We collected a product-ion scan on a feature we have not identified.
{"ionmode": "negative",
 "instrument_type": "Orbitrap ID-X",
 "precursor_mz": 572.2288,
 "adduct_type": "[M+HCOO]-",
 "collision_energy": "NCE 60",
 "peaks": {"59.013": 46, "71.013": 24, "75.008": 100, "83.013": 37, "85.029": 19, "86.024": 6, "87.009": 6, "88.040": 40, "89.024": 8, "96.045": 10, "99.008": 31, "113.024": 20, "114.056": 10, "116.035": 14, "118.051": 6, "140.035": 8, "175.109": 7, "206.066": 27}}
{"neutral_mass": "527.2326", "fragments": "206.066 C7H12NO6-; 113.024 C5H5O3-; 99.008 C4H3O3-; 88.040 C3H6NO2-; 83.013 C4H3O2-; 75.008 C2H3O3-; 71.013 C3H3O2-; 59.013 C2H3O2-", "formula": "C20H37N3O13", "rdbe": "4", "smiles": "CNC1CC(N)C(O)C(OC2OC(CO)C(O)C3OC4(OC(C(N)CO)C(O)C(O)C4O)OC23)C1O", "name": "hygromycin b"}
